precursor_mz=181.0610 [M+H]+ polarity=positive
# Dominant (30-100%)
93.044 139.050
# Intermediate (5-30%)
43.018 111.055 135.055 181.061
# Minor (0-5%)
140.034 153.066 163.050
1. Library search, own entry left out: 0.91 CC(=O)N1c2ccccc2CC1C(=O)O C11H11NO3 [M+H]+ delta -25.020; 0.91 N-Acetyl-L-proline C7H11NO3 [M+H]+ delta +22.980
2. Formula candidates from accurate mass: C8H8N2O3 (+1.3 ppm), C6H10F2N2S (+2.5 ppm)
3. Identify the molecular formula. C8H8N2O3
4. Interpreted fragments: 139.050 C6H7N2O2+, 135.055 C7H7N2O+, 111.055 C5H7N2O+, 93.044 C5H5N2+, 43.018 C2H3O+
5. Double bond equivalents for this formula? 6
6. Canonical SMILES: CC(=O)Nc1cccc(C(=O)O)n1
7. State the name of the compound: 6-Acetamidopicolinic acid
8. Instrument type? Orbitrap ID-X
9. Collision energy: 30% (normalized)
